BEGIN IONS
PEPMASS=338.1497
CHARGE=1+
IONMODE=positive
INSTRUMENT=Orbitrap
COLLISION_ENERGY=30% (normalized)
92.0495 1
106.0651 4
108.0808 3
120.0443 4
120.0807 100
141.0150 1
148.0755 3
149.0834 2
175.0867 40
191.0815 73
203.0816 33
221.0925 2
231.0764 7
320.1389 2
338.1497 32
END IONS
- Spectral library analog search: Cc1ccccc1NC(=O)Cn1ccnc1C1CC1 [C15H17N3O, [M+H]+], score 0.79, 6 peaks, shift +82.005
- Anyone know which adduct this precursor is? [M+H]+
- Top-ranked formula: C19H19N3O3
- What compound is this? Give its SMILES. CCc1nnc(-c2cccc(OCC(=O)Nc3ccccc3C)c2)o1
